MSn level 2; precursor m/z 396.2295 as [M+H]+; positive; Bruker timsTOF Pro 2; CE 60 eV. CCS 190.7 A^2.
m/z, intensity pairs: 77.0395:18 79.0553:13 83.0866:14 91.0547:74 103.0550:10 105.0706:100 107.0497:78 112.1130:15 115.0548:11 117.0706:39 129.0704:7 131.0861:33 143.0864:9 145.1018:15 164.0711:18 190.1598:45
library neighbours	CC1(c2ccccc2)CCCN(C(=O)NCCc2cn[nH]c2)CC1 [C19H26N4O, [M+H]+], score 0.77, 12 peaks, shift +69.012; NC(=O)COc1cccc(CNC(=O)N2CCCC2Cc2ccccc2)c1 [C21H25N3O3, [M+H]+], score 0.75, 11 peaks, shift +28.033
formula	C23H29N3O3
precursor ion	C23H30N3O3+
fragments	190.1598 C13H20N+, 164.0711 C9H10NO2+, 131.0861 C10H11+, 117.0706 C9H9+, 107.0497 C7H7O+, 105.0706 C8H9+, 91.0547 C7H7+, 77.0395 C6H5+
smiles	CC1(c2ccccc2)CCCN(C(=O)NCc2cccc(OCC(N)=O)c2)CC1
name	N-{[3-(carbamoylmethoxy)phenyl]methyl}-4-methyl-4-phenylazepane-1-carboxamide
